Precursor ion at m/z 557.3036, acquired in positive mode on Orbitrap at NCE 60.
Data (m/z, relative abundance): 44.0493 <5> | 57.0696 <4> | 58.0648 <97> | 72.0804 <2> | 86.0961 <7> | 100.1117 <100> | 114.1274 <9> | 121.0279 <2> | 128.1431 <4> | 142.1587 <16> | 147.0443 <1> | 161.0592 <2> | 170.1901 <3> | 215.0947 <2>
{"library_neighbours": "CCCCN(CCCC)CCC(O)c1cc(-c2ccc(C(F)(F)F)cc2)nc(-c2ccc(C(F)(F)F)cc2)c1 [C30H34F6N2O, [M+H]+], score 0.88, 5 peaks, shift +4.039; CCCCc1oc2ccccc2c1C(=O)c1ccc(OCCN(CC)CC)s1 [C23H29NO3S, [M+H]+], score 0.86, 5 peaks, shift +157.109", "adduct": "[M+H]+", "candidate_formulas": "C23H48N4O7S2 (-0.2 ppm), C31H44N2O5S (-1.4 ppm), C36H41FO4 (-4.6 ppm); 142 CHNOPSFCl formulas within 5 ppm", "formula": "C31H44N2O5S", "fragments": "142.1587 C9H20N+, 114.1274 C7H16N+, 100.1117 C6H14N+", "diagnostic_ions": "57.0696 = butyl cation", "name": "Dronedarone", "smiles": "c1cc2oc(CCCC)c(C(=O)c3ccc(OCCCN(CCCC)CCCC)cc3)c2cc1NS(C)(=O)=O"}
